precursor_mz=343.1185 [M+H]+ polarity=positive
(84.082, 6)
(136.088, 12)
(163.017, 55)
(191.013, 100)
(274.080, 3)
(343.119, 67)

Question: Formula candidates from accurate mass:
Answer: C13H24Cl2N2O4 (-0.3 ppm), C11H20ClFN4O5 (+1.7 ppm), C15H14F4N4O (+2.5 ppm), C10H17F3N6O2S (+7.7 ppm), C13H23ClO8 (+9.0 ppm); 80 CHNOPSFCl formulas within 10 ppm
Question: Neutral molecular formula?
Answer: C15H14F4N4O
Question: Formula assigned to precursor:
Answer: C15H15F4N4O+
Question: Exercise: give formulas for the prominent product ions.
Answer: 191.013 C8H3F4O+; 84.082 C5H10N+
Question: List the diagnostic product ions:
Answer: 84.082 = tetrahydropyridinium (piperidine type)
Question: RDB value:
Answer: 9
Question: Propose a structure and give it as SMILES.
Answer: O=C(c1ccc(F)c(C(F)(F)F)c1)N1CCCCC1c1nc[nH]n1
Question: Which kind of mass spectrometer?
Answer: Bruker timsTOF Pro 2
Question: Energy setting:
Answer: 20/40/60 eV combined
Question: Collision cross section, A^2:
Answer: 175.2
